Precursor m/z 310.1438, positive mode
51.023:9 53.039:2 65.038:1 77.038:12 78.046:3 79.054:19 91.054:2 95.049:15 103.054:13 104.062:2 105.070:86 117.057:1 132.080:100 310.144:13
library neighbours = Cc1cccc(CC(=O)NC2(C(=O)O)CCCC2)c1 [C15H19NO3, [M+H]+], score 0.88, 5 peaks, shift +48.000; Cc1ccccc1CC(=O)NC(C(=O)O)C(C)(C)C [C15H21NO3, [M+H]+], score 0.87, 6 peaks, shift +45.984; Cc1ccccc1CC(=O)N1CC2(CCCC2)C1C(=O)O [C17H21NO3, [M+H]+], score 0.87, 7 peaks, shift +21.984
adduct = [M+H]+
neutral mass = 309.1365
candidate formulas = C19H19NO3 (+0.1 ppm), C11H21ClFN5O2 (-0.8 ppm), C9H17F2N7O3 (+1.4 ppm); 17 CHNOPSFCl formulas within 5 ppm
formula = C19H19NO3
fragments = 132.080 C9H10N+; 105.070 C8H9+; 103.054 C8H7+; 95.049 C6H7O+; 79.054 C6H7+
smiles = O=C(CCN1Cc2ccccc2C1)c1ccc2c(c1)OCCO2
instrument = Orbitrap ID-X, MSn scans merged into one pseudo-MS2
collision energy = merged NCE 15/20/40/60
